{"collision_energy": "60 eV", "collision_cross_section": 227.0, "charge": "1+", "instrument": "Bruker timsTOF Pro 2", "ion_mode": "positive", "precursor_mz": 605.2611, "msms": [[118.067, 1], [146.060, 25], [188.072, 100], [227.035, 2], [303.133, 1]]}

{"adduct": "[2M+H]+", "neutral_mass": "302.1267", "formula": "C16H18N2O4", "fragments": "188.072 C11H10NO2+, 146.060 C9H8NO+", "smiles": "CC(=O)N1CCc2cc(C(=O)N(CC(=O)O)C3CC3)ccc21"}
